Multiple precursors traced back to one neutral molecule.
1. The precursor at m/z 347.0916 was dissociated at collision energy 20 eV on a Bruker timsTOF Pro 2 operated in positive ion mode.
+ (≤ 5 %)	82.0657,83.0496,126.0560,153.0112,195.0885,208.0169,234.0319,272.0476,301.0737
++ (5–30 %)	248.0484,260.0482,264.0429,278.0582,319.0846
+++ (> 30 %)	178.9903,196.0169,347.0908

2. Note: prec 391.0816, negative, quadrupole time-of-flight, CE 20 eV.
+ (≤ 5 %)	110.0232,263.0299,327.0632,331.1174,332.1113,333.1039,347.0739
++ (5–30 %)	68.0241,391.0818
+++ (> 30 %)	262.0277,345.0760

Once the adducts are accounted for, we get 346.0843 from 347.0916 as [M+H]+, 346.0834 from 391.0816 as [M+HCOO]-.
FORMULA	C16H15ClN4O3
FRAGMENTS	from the [M+HCOO]- precursor, 345.0760 C16H14ClN4O3-, 262.0277 C13H9ClNO3-, 68.0241 C2H2N3-
NAME	1-(5-chloro-1-benzofuran-2-carbonyl)-3-[(1H-1,2,3-triazol-1-yl)methyl]pyrrolidin-3-ol
SMILES	c1cc(Cl)cc2cc(C(=O)N3CCC(O)(Cn4ccnn4)C3)oc12
